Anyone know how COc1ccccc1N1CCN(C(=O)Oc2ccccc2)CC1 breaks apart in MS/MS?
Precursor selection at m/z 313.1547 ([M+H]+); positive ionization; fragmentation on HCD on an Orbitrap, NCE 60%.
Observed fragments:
Peak m/z|INTENSITY %
70.029|30
70.065|15
95.049|38
118.065|22
120.044|72
121.052|49
132.068|15
132.081|16
133.052|20
134.060|100
136.076|28
148.076|37
149.083|40
150.091|64
163.087|14
177.102|40
189.066|16
190.110|64
191.118|14
219.113|42
